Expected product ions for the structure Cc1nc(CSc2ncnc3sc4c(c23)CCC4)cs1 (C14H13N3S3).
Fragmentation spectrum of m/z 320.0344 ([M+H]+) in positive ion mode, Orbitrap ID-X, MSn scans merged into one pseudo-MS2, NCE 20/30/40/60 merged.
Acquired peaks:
320.034 755 C14H14N3S3+
207.004 110 C9H7N2S2+
173.017 41 C9H5N2S+
146.006 64 C8H4NS+
112.021 999 C5H6NS+
70.995 953
44.979 640 CHS+
